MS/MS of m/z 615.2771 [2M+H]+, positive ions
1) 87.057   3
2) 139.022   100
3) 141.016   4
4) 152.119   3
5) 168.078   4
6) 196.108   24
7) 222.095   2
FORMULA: C15H21N3O2S
FRAGMENTS: 196.108 C9H14N3O2+, 168.078 C7H10N3O2+, 139.022 C7H7OS+, 87.057 C3H7N2O+
GROUPS: amide, urea, piperidine, thiophene
SMILES: CCc1ccc(C(=O)N2CCC(N3CCNC3=O)CC2)s1
INSTRUMENT: Bruker timsTOF Pro 2
COLLISION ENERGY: 60 eV
CCS: 241.1
